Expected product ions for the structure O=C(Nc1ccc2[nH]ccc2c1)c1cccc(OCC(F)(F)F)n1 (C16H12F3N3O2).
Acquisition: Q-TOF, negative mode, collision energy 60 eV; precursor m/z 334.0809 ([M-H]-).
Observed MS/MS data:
weak [<5%]: m/z 88.0188	116.0142	250.0615
medium [5-30%]: m/z 136.0206	129.0455	130.0534
strong [>30%]: m/z 157.0411
Collision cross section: 180.8
